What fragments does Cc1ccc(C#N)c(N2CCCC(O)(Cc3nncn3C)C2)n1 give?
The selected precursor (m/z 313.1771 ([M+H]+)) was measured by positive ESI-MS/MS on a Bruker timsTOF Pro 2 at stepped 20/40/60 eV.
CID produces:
m/z|intensité [%]|attribution
98.0720|8|C4H8N3+
117.0455|7|C7H5N2+
134.0723|8|C7H8N3+
146.0722|25|C8H8N3+
150.1033|6|C8H12N3+
160.0883|5|C9H10N3+
196.0891|9|C12H10N3+
197.0957|20|
212.1192|89|C13H14N3+
216.1140|26|C12H14N3O+
295.1671|37|C16H19N6+
313.1779|100|C16H21N6O+
CCS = 169.4
